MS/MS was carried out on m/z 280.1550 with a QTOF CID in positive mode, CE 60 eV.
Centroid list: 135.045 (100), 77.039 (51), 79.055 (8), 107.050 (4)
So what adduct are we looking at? [M+H]+. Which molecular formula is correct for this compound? C15H21NO4. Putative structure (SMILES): O=C(NCC1(CCO)CCOC1)c1occ2c1CCC2.
